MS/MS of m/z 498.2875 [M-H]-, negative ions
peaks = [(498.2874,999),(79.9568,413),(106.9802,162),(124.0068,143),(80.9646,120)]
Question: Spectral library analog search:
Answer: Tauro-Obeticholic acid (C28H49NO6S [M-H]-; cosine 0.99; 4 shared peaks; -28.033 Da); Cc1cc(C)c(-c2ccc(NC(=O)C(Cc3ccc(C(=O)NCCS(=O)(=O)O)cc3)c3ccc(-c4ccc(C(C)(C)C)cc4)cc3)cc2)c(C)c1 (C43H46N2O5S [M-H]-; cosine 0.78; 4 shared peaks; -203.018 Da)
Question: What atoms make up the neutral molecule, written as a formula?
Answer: C26H45NO6S
Question: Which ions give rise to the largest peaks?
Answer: 124.0068 C2H6NO3S-, 106.9802 C2H3O3S-, 79.9568 O3S-
Question: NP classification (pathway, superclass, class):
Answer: Terpenoids > Steroids > Cholane steroids
Question: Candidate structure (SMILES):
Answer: CC(CCC(=O)NCCS(=O)(=O)O)C1CCC2C3C(O)CC4CC(O)CCC4(C)C3CCC12C
Question: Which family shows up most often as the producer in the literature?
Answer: Hominidae
Question: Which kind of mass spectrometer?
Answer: Orbitrap ID-X
Question: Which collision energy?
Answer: NCE 20/60/75 merged
